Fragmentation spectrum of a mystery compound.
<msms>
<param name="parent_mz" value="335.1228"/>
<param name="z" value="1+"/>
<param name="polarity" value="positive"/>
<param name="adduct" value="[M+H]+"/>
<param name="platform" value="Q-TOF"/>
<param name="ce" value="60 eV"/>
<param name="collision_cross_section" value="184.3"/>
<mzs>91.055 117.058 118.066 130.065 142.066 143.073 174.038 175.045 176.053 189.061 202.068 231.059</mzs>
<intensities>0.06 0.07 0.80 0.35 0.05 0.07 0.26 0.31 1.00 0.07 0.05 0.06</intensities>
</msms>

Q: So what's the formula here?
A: C17H19FN2O2S
Q: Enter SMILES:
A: Cc1cnccc1-c1ccc(C(=O)N2CCCOC(CF)C2)s1
